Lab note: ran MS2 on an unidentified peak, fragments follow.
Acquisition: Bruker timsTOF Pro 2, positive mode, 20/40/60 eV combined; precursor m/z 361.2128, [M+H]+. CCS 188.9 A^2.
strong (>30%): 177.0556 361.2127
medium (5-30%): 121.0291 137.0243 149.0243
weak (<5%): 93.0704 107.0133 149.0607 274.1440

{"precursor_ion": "C20H29N2O4+", "formula": "C20H28N2O4", "smiles": "O=C(c1ccc2c(c1)OCCCO2)N1CCCC(CN2CCOCC2)C1"}
